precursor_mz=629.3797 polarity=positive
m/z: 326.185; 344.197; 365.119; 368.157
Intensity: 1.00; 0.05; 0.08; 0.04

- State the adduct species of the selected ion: [2M+Na]+
- Identify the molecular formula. C17H25N3O2
- Identify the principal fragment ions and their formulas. 326.185 C17H25N3NaO2+
- MS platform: Bruker timsTOF Pro 2
- CE: 20 eV
- Collision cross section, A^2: 246.4
